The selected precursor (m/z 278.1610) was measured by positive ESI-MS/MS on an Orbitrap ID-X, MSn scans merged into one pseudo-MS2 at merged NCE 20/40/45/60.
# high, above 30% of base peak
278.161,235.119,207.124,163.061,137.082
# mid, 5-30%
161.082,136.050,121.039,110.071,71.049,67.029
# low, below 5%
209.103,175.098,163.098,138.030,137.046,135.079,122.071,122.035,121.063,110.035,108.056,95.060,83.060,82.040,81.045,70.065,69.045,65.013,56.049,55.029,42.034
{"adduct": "[M+H]+", "candidate_formulas": "C13H19N5O2 (-0.5 ppm), C8H20ClN9 (+2.5 ppm), C8H19F4N5O (+4.2 ppm); 6 CHNOPSFCl formulas within 5 ppm", "formula": "C13H19N5O2", "rdbe": "7", "smiles": "C1CN(c2ncc(NC(=O)C3CCCO3)cn2)CCN1"}
